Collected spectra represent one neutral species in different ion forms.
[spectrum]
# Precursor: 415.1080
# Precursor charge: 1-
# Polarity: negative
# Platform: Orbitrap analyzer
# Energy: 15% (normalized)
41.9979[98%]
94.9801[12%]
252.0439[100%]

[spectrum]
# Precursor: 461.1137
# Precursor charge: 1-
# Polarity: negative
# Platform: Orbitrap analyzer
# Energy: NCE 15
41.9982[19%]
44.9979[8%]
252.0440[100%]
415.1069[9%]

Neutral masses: 416.1153 from 415.1080 as [M-H]-, 416.1155 from 461.1137 as [M+HCOO]-.
{"formula": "C19H20N4O5S", "fragments": "from the [M-H]- precursor, 252.0439 C10H10N3O3S-; 41.9979 CNO-", "smiles": "COc1ccccc1CNC(=O)c1nnc(-c2ccc(S(=O)(=O)N(C)C)cc2)o1", "name": "5-[4-(DIMETHYLSULFAMOYL)PHENYL]-N-[(2-METHOXYPHENYL)METHYL]-1,3,4-OXADIAZOLE-2-CARBOXAMIDE"}
